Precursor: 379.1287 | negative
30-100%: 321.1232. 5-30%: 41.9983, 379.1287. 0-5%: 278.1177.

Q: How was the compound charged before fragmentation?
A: [M-H]-
Q: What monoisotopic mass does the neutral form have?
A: 380.1372
Q: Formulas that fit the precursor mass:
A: C11H22Cl2N10O (+1.2 ppm), C14H25FN4O3S2 (+2.0 ppm), C21H20N2O5 (-3.3 ppm), C17H16F4N6 (-3.4 ppm); 66 CHNOPSFCl formulas within 5 ppm
Q: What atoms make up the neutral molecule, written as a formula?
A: C21H20N2O5
Q: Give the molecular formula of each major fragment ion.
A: 321.1232 C19H17N2O3-, 278.1177 C18H16NO2-, 41.9983 CNO-
Q: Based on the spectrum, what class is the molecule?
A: Benzenoids > Benzene and substituted derivatives > Phenoxyacetic acid derivatives
Q: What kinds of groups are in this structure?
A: carboxylic acid; amide; ketone; benzene ring; indole
Q: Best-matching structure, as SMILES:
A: CCc1c(C(=O)C(N)=O)c2c(OCC(=O)O)cccc2n1Cc1ccccc1
Q: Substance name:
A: Varespladib
Q: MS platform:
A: Orbitrap ID-X
Q: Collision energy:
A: NCE 20%
